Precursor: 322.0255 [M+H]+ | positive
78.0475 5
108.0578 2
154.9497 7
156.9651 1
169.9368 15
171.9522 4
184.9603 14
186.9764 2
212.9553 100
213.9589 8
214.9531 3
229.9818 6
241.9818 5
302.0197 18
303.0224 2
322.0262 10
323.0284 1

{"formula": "C12H14BrF2NO2", "smiles": "COc1ccc(Br)c(C(=O)NCCC(C)(F)F)c1", "name": "2-bromo-N-(3,3-difluorobutyl)-5-methoxybenzamide", "instrument": "Bruker timsTOF Pro 2", "collision_energy": "20/40/60 eV combined", "ccs": "157.6"}
